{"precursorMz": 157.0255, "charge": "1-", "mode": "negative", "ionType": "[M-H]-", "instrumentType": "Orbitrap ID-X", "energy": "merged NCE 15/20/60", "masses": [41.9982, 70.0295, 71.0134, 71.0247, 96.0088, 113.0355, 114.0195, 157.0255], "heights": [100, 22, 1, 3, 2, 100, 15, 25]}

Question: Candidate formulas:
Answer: C5H6N2O4 (+0.1 ppm), C3H8F2N2OS (+1.5 ppm)
Question: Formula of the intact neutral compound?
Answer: C5H6N2O4
Question: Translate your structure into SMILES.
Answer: N1C(=O)NC(=O)CC1C(=O)O
Question: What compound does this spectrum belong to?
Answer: L-Dihydroorotic acid
Question: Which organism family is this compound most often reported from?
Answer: Hominidae
